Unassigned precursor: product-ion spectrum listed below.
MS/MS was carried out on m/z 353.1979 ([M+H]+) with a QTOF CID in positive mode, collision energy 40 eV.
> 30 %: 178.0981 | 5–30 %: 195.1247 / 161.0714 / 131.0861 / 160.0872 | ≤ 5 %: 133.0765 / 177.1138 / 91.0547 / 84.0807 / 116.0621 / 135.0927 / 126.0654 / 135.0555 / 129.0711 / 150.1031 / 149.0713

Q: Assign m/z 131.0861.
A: C10H11+
Q: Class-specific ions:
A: 91.0547 = benzyl/tropylium, 84.0807 = tetrahydropyridinium (piperidine type)
Q: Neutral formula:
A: C20H24N4O2
Q: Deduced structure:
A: Cc1ccc(C=CCC(=O)N2CCCCC2c2[nH]ncc2C(N)=O)cc1
